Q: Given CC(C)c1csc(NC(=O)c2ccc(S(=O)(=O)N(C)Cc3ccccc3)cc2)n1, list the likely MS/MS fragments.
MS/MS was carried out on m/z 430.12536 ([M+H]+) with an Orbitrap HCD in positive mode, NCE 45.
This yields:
91.05412 243
95.04878 37
105.03334 907
144.04784 39
224.10718 843
288.06924 999
412.11453 152
430.12512 48
